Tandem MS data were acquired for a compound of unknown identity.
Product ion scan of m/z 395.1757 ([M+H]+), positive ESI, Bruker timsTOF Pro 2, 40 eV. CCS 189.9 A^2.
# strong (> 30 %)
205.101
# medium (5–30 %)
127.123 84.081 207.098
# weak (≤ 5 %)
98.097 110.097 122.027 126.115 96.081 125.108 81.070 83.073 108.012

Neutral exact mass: 394.1675
Molecular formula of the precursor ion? C18H27N4O4S+
Composition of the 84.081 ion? C5H10N+
What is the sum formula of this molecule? C18H26N4O4S
Substructures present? tertiary amine; sulfonamide; benzene ring; piperidine
Give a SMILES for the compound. CCOc1ccccc1-c1noc(CN2CCCCC2CNS(C)(=O)=O)n1
